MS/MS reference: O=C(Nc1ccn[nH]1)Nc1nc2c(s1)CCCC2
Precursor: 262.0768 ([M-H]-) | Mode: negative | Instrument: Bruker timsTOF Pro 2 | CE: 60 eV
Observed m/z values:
-----
82.042, 19
108.020, 100
119.061, 9
126.038, 6
153.049, 4
-----
CCS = 160.5
